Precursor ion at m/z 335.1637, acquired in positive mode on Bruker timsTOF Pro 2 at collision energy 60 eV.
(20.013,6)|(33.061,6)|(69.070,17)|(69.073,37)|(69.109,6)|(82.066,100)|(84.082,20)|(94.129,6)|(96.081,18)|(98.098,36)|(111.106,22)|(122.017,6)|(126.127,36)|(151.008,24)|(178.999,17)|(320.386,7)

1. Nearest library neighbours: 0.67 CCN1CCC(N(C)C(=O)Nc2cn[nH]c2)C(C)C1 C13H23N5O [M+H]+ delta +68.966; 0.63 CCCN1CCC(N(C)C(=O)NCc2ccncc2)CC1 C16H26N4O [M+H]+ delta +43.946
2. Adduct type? [M+H]+
3. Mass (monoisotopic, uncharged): 334.1560
4. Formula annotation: C17H23ClN4O
5. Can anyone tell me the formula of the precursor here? C17H24ClN4O+
6. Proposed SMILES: CCN1CCC(N(C)C(=O)c2cc3cc(Cl)ccn3n2)C(C)C1
7. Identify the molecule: 5-chloro-N-(1-ethyl-3-methylpiperidin-4-yl)-N-methylpyrazolo[1,5-a]pyridine-2-carboxamide
